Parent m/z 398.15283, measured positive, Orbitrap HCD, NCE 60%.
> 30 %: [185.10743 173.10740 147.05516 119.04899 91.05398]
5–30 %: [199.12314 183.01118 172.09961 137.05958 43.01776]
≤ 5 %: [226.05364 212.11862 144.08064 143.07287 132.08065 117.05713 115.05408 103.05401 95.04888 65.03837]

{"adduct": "[M+H]+", "candidate_formulas": "C12H27Cl2F2N5O3 (-0.9 ppm), C21H23N3O3S (-1.2 ppm), C16H26F2NO6P (-2.6 ppm), C11H24ClF4N7S (+4.3 ppm), C14H28N3O6PS (+4.8 ppm); 62 CHNOPSFCl formulas within 5 ppm", "formula": "C21H23N3O3S", "fragments": "185.10743 C12H13N2+; 183.01118 C8H7O3S+; 173.10740 C11H13N2+; 119.04899 C8H7O+; 91.05398 C7H7+", "smiles": "CC(=O)c1ccc(S(=O)(=O)NCCn2nc(C)c(-c3ccccc3)c2C)cc1"}
